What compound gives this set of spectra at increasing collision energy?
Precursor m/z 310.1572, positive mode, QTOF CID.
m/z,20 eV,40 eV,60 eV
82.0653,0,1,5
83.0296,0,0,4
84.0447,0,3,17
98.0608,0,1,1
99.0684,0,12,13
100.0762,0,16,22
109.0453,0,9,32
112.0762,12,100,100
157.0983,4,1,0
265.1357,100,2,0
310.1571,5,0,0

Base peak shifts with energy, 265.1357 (C14H18FN2O2+) first, then 112.0762 (C6H10NO+) at the top of the ramp.
adduct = [M+H]+
fragments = 265.1357 C14H18FN2O2+, 112.0762 C6H10NO+, 109.0453 C7H6F+, 100.0762 C5H10NO+, 99.0684 C5H9NO+, 84.0447 C4H6NO+
formula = C15H20FN3O3
smiles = O1CCN(CC(=O)NCc2ccc(F)cc2)C(C(N)=O)C1C
